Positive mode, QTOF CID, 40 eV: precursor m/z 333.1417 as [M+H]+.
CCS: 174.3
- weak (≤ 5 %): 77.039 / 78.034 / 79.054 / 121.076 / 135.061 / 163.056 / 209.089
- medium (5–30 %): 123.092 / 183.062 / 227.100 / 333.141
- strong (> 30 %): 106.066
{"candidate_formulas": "C11H25ClN2O7 (-1.8 ppm), C18H18F2N2O2 (+2.4 ppm), C11H21N6O4P (-5.3 ppm), C9H24N4O7S (-6.5 ppm); 62 CHNOPSFCl formulas within 10 ppm", "formula": "C18H18F2N2O2", "precursor_ion": "C18H19F2N2O2+", "diagnostic_ions": "77.039 = phenyl", "smiles": "CC(NC(=O)C1Cc2ccccc2OC1C(F)F)c1cccnc1"}
